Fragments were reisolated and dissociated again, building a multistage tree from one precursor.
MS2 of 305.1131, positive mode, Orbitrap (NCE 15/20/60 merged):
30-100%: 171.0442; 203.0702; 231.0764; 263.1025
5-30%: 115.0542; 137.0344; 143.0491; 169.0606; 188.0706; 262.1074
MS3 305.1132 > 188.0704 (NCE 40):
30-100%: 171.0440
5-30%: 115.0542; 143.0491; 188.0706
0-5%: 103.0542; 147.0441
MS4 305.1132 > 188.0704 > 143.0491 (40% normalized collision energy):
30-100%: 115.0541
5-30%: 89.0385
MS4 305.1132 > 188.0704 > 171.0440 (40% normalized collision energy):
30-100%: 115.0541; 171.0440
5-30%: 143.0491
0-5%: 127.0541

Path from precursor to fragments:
C15H17N2O5+ -(C4H7NO3)-> C11H10NO2+ -(CH3NO)-> C10H7O+
C15H17N2O5+ -(C4H7NO3)-> C11H10NO2+ -(H3N)-> C11H7O2+
- Which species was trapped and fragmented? [M+H]+
- Formula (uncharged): C15H16N2O5
- What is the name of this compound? (Chimeric precursor selection)
- Structure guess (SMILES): COC(=O)C1C2c3ccccc3OC1(C)NC(=O)N2C(C)=O
